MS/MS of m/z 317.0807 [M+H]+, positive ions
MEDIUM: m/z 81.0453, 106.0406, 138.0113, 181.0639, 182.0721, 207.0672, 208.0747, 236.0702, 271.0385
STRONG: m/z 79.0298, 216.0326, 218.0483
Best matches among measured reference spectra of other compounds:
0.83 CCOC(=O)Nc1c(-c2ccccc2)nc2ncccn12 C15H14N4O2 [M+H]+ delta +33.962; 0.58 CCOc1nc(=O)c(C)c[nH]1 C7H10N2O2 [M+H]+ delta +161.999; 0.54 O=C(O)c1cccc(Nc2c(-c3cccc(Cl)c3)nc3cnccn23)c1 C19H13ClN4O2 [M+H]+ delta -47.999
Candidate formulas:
C15H13ClN4O2 (+2.3 ppm), C13H18ClN2O3P (-3.0 ppm), C11H19Cl2FN2O3 (-7.1 ppm); 76 CHNOPSFCl formulas within 10 ppm
Neutral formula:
C15H13ClN4O2
MS2 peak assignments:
271.0385 C13H8ClN4O+; 207.0672 C12H7N4+
SMILES:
CCOC(=O)Nc1c(-c2ccc(Cl)cc2)nc2ncccn12
Which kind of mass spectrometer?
Bruker timsTOF Pro 2
CE:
60 eV
CCS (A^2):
172.6
